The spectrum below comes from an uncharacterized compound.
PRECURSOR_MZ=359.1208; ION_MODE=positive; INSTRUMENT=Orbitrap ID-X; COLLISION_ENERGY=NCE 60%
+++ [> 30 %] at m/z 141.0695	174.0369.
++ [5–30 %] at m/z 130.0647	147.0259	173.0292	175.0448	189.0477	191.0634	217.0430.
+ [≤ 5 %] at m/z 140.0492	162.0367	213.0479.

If [M+H]+ is correct, the neutral compound is 359.1208 - 1.0073 = 358.1135 Da.
Elemental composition C22H18N2OS (-1.3 ppm, RDBE 15), picked from 52 formulas within 5 ppm.
Candidate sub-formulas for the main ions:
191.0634 C10H11N2S+, loss of C12H8O
175.0448 C10H9NS+, loss of C12H10NO
174.0369 C10H8NS+, loss of C12H11NO
173.0292 C10H7NS+, loss of C12H12NO
141.0695 C11H9+, loss of C11H10N2OS
Fragment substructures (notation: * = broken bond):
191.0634 *NCc1cncc(-c2ccsc2)c1
175.0448 *Cc1cncc(-c2ccsc2)c1
174.0369 *Cc1cncc(-c2ccsc2)c1
173.0292 *Cc1cncc(-c2ccsc2)c1
Taken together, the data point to O=C(Cc1cccc2ccccc12)NCc1cncc(-c2ccsc2)c1 (C22H18N2OS).
